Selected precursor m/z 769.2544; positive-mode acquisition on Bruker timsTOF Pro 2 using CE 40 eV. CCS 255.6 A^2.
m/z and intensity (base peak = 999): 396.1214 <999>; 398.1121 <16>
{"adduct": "[2M+Na]+", "formula": "C16H19N7O2S", "fragments": "396.1214 C16H19N7NaO2S+"}
